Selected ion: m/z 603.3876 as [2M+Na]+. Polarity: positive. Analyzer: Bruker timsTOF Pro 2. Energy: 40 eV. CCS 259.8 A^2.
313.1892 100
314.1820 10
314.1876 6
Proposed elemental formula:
C17H26N2O2
Peak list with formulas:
313.1892 C17H26N2NaO2+
